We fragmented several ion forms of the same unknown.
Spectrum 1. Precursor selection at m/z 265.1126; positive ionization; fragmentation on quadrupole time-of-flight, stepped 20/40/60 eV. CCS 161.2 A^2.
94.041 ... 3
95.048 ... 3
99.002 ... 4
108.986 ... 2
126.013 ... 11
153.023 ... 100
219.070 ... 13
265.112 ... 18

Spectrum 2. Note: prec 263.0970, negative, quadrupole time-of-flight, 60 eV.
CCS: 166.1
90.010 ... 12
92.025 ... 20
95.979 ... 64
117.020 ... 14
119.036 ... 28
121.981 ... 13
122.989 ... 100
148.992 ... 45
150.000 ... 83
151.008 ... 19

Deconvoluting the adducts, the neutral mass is 264.1053 from 265.1126 as [M+H]+, 264.1043 from 263.0970 as [M-H]-.
1. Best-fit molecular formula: C12H16N4OS
2. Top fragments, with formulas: from the [M-H]- precursor, 151.008 C5H3N4S-; 148.992 C5HN4S-; 119.036 C5H3N4-; 117.020 C5HN4-
3. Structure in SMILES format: CCOC1CC(CSc2nc3ncncc3[nH]2)C1
4. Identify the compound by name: 8-{[(3-ethoxycyclobutyl)methyl]sulfanyl}-7H-purine
